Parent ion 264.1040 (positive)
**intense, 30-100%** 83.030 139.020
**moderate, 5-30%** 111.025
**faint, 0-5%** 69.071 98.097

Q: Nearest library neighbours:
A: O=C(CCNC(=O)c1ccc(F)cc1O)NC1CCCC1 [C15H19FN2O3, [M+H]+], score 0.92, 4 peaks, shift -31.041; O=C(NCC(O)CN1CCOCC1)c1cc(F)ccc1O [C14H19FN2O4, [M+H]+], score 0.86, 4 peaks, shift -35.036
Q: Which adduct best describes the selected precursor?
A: [M+H-NH3]+
Q: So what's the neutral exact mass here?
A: 280.1223
Q: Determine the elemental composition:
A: C14H17FN2O3
Q: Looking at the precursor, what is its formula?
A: C14H15FNO3+
Q: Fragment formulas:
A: 139.020 C7H4FO2+, 111.025 C6H4FO+, 98.097 C6H12N+, 83.030 C5H4F+
Q: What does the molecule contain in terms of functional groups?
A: amide; phenol; benzene ring; aryl fluoride
Q: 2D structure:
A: C(=O)(c1c(O)cccc1F)N(CC(N)=O)C1CCCC1
Q: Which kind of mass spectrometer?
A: Bruker timsTOF Pro 2
Q: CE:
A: 60 eV
